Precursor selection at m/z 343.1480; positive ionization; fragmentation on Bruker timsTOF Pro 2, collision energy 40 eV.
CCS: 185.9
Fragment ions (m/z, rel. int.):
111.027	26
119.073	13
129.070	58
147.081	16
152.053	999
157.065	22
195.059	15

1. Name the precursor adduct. [M+H]+
2. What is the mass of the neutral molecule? 342.1402
3. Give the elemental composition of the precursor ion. C19H23N2O2S+
4. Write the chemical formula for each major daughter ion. 152.053 C8H10NS+; 129.070 C10H9+
5. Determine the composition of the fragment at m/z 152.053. C8H10NS+
6. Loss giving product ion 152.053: C11H13NO2
7. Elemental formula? C19H22N2O2S
8. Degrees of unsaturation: 10
9. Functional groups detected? amide, alcohol, benzene ring, thiazole
10. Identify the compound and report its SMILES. c1(CNC(=O)C2(O)CCc3ccccc3C2)nc2c(s1)CCCC2
